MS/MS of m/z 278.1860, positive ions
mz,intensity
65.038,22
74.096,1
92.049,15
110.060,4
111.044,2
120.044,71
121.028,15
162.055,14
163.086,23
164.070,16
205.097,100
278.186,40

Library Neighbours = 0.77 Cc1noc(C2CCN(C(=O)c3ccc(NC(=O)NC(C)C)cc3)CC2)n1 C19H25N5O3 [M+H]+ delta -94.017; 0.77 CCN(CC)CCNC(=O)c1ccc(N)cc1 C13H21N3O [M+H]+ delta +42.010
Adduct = [M+H]+
Formula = C15H23N3O2
Fragments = 205.097 C11H13N2O2+, 163.086 C9H11N2O+, 120.044 C7H6NO+
Rdbe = 6
Class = Benzene and substituted derivatives / Benzoic acids and derivatives
Name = N-Acetylprocainamide
Smiles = CCN(CC)CCNC(=O)c1ccc(NC(C)=O)cc1
Instrument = Orbitrap ID-X, MSn scans merged into one pseudo-MS2
Collision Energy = stepped or merged NCE 15/20/30/40/60
